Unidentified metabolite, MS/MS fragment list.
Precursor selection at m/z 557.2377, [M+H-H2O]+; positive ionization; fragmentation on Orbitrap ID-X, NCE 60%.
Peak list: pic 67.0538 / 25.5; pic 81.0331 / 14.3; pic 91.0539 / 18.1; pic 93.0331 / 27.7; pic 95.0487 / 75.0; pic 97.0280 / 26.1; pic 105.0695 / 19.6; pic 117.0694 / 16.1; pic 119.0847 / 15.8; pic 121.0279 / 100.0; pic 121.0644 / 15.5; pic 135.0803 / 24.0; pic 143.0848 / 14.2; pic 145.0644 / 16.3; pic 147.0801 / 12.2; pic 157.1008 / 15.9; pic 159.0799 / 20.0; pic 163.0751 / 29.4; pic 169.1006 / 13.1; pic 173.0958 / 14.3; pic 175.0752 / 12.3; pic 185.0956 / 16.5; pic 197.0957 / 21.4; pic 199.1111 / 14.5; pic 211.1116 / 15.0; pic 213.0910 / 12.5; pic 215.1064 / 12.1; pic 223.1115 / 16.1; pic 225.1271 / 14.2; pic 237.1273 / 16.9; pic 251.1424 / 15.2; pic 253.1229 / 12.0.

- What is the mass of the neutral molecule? 574.2414
- The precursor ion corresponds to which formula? C30H37O10+
- Formula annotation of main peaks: 197.0957 C14H13O+, 163.0751 C10H11O2+, 135.0803 C9H11O+, 121.0279 C7H5O2+, 97.0280 C5H5O2+, 95.0487 C6H7O+, 93.0331 C6H5O+, 67.0538 C5H7+
- Formula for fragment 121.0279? C7H5O2+
- Candidate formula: C30H38O11
- In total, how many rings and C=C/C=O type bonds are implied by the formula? 12
- Compound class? Lipids and lipid-like molecules > Prenol lipids
- Identity: Isochuanliansu
- Output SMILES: CC(=O)OC1CC(O)C23COC(O)C1(C)C2CC(O)C1(C)C2C(=O)CC(c4ccoc4)C2(C)C(OC(C)=O)C(=O)C13
